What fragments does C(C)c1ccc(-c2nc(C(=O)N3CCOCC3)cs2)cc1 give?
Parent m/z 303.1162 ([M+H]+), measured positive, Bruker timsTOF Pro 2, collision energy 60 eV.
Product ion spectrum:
116.050 = 999 | 188.054 = 465 | 144.082 = 464 | 160.022 = 316 | 117.071 = 265 | 131.074 = 184 | 133.012 = 149 | 156.082 = 147 | 115.055 = 141 | 79.055 = 119 | 127.055 = 116 | 103.055 = 114 | 105.071 = 104 | 173.030 = 102 | 89.039 = 102 | 161.043 = 102
Ion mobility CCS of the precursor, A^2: 173.4
